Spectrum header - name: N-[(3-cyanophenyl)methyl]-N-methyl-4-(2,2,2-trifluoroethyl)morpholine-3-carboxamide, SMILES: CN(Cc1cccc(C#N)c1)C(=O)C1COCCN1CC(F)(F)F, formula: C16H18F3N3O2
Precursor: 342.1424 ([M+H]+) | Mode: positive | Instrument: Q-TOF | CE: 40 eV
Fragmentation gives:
+++, >30%:
168.064 [C6H9F3NO+]
++, 5-30%:
112.037 [C3H5F3N+],138.053 [C5H7F3N+],140.069 [C5H9F3N+]
+, <5%:
150.053 [C6H7F3N+]
CCS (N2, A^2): 176.0
